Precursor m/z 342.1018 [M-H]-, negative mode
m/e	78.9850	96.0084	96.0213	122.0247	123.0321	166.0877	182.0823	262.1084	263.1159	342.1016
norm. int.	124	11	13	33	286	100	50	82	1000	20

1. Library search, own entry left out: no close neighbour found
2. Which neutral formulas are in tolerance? C15H21NO6S (+0.3 ppm), C10H19ClF5N3O2 (+1.4 ppm), C17H23Cl2NO2 (-4.4 ppm); 66 CHNOPSFCl formulas within 10 ppm
3. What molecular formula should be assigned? C15H21NO6S
4. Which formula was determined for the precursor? C15H20NO6S-
5. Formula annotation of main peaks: 263.1159 C14H17NO4-, 262.1084 C14H16NO4-, 166.0877 C9H12NO2-, 123.0321 C6H5NO2-, 78.9850 CH3O2S-
6. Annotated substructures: carboxylic acid, amide, sulfone, furan
7. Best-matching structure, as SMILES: CC1(NC(=O)c2ccc(CS(C)(=O)=O)o2)CCCCC1C(=O)O
8. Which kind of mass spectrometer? Bruker timsTOF Pro 2
9. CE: 40 eV
10. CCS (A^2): 190.4
